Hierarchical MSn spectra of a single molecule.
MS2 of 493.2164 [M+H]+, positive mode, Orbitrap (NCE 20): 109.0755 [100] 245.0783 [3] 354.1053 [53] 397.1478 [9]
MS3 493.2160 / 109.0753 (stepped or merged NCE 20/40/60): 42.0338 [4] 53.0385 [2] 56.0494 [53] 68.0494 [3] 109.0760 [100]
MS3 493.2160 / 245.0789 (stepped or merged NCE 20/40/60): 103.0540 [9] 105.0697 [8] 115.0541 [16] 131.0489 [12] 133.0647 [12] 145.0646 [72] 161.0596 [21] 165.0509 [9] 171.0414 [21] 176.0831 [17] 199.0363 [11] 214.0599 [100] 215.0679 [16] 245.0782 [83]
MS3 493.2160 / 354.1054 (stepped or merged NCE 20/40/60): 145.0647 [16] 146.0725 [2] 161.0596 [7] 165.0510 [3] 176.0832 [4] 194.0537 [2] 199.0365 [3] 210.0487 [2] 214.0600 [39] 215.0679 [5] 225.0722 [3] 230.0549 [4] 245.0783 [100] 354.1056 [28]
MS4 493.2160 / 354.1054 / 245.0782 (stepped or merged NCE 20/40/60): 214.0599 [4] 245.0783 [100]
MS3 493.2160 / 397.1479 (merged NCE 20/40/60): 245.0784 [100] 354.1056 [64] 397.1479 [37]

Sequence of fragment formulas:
C23H28F3N6O3+, minus C17H19F3N4O3 gives C6H9N2+
C23H28F3N6O3+, minus C5H8N2 gives C18H20F3N4O3+
- Candidate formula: C23H27F3N6O3
- What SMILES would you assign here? c12c(C(=O)N(C)Cc3cnn(C)c3C)cnn1C(C(F)(F)F)CC(c1ccc(OC)c(OC)c1)N2
